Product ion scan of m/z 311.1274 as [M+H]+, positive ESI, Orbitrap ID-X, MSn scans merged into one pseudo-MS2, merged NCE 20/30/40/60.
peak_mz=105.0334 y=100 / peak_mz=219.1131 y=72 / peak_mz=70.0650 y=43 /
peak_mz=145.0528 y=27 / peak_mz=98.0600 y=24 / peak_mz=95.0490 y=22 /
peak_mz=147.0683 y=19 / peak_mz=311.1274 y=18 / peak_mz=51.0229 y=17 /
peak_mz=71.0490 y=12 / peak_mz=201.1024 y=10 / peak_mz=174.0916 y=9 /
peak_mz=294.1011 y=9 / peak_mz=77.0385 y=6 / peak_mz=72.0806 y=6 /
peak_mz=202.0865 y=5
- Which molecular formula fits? C14H19ClN4O2
- Top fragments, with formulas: 219.1131 C12H15N2O2+, 201.1024 C12H13N2O+, 147.0683 C6H12ClN2+, 145.0528 C6H10ClN2+, 105.0334 C7H5O+, 98.0600 C5H8NO+, 71.0490 C4H7O+, 70.0650 C4H8N+
- Compound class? Benzenoids > Benzene and substituted derivatives > Benzoic acids and derivatives
- Key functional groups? amide, benzene ring
- Please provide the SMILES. NC(=O)C(CCCN=C(N)CCl)NC(=O)c1ccccc1
- Compound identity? Cl-amidine
